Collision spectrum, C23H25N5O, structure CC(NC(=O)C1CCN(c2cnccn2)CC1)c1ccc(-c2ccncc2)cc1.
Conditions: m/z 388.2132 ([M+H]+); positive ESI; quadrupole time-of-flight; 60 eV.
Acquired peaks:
m/z 108.0567 (I 0.10) [C5H6N3+], m/z 134.0718 (I 0.05) [C7H8N3+], m/z 155.0738 (I 0.03) [C11H9N+], m/z 155.0854 (I 0.03), m/z 156.0822 (I 0.06) [C11H10N+]
m/z 162.1031 (I 0.06) [C9H12N3+], m/z 166.0653 (I 0.04) [C12H8N+], m/z 167.0736 (I 0.74) [C12H9N+], m/z 180.0812 (I 0.14) [C13H10N+], m/z 181.0889 (I 0.05) [C13H11N+]
m/z 182.0973 (I 1.00) [C13H12N+], m/z 183.0943 (I 0.57) [C12H11N2+]
Collision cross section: 195.5
